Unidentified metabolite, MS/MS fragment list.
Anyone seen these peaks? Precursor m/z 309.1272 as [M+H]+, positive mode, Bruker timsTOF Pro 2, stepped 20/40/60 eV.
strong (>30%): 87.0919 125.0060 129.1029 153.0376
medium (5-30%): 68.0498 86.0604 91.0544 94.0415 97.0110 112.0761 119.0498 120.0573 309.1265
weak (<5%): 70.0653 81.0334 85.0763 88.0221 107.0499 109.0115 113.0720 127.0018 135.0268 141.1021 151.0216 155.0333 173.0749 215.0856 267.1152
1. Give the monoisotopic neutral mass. 308.1195
2. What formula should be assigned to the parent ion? C15H21N2O3S+
3. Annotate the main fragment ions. 153.0376 C8H9OS+; 129.1029 C6H13N2O+; 87.0919 C4H11N2+
4. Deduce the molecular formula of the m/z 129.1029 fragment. C6H13N2O+
5. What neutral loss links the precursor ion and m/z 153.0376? C7H12N2O2
6. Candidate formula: C15H20N2O3S
7. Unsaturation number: 7
8. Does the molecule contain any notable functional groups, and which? amide, phenol, thioether, benzene ring, piperazine
9. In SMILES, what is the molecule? CC(=O)N1CCN(C(=O)C(C)Sc2ccc(O)cc2)CC1
10. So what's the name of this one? 1-(4-acetylpiperazin-1-yl)-2-[(4-hydroxyphenyl)sulfanyl]propan-1-one
